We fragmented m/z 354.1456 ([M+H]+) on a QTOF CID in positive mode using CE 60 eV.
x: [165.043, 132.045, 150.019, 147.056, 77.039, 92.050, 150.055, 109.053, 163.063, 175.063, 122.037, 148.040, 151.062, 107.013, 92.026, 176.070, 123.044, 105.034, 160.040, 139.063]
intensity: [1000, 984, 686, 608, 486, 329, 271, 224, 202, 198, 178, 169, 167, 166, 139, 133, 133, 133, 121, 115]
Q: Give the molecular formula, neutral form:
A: C19H19N3O4
Q: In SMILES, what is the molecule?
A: COc1ccc(OC)c(NC(=O)CCn2ncc(=O)c3ccccc32)c1
